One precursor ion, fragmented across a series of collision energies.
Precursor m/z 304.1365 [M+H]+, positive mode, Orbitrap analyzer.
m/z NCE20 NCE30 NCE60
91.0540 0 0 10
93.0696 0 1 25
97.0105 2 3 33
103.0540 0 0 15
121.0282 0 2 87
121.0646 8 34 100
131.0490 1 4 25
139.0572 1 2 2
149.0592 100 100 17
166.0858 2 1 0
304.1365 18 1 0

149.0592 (C9H9O2+) is most intense at low collision energy but is overtaken by 121.0646 (C8H9O+) at high collision energy.
FRAGMENTS	149.0592 C9H9O2+, 131.0490 C9H7O+, 121.0646 C8H9O+, 121.0282 C7H5O2+, 103.0540 C8H7+, 93.0696 C7H9+, 91.0540 C7H7+
FORMULA	C17H21NO2S
NAME	2-ethoxy-N-[2-methyl-2-(thiophen-3-yl)propyl]benzamide
SMILES	CCOc1ccccc1C(=O)NCC(C)(C)c1ccsc1
